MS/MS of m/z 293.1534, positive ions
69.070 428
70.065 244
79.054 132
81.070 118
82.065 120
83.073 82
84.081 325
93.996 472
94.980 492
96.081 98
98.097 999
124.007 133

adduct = [M+H]+
candidate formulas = C11H22FN4O2P (-1.1 ppm), C12H24N2O4S (+1.5 ppm), C10H21FN6OS (-7.0 ppm), C13H25O5P (+7.4 ppm), C12H25ClN4S (-9.3 ppm); 24 CHNOPSFCl formulas within 10 ppm
formula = C12H24N2O4S
name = methyl 2-{[(3-methylpiperidin-1-yl)sulfonyl](propan-2-yl)amino}acetate
smiles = COC(=O)CN(C(C)C)S(=O)(=O)N1CCCC(C)C1
instrument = Bruker timsTOF Pro 2
collision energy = 60 eV
ccs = 159.7
